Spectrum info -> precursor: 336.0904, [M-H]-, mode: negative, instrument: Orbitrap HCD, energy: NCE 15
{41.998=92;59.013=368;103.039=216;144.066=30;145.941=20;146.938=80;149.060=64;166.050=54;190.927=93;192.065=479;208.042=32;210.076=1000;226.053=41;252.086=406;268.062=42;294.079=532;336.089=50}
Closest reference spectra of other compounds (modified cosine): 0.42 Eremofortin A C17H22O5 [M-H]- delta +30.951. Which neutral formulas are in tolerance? C17H12FN5O2 (+0.5 ppm), C16H19NO5S (-2.1 ppm), C7H18F3N7OS2 (+3.1 ppm); 36 CHNOPSFCl formulas within 5 ppm. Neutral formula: C16H19NO5S. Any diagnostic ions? 59.013 = acetate or sugar cross-ring ion, 41.998 = cyanate. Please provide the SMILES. CC(=O)OC(C)(C)C(=O)NCC(O)(c1ccco1)c1cccs1.
